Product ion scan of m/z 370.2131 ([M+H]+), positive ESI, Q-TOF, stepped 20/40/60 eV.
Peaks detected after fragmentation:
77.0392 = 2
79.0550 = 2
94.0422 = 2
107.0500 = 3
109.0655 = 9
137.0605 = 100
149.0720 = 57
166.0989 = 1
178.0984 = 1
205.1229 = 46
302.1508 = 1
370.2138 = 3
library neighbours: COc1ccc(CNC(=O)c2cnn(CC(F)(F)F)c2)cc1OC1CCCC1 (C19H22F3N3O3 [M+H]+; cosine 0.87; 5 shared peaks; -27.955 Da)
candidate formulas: C12H29FN7O3P (+1.3 ppm), C21H27N3O3 (+1.6 ppm), C16H33FNO5P (-6.0 ppm), C17H23N9O (+8.8 ppm); 45 CHNOPSFCl formulas within 10 ppm
formula: C21H27N3O3
precursor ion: C21H28N3O3+
fragments: 205.1229 C13H17O2+; 149.0720 C8H9N2O+; 137.0605 C8H9O2+
diagnostic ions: 107.0500 = hydroxybenzyl
smiles: COc1ccc(CNC(=O)c2cnn3c2CCCC3)c(OC2CCCC2)c1
name: N-{[2-(cyclopentyloxy)-4-methoxyphenyl]methyl}-4H,5H,6H,7H-pyrazolo[1,5-a]pyridine-3-carboxamide
